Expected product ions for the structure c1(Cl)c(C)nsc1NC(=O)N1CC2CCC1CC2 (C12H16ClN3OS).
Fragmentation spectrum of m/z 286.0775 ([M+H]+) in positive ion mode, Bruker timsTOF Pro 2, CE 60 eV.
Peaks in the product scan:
- > 30 %: 95.086, 93.070
- 5–30 %: 77.039, 67.055, 91.055, 174.974, 110.097, 94.065, 81.071, 89.974, 79.055, 138.092
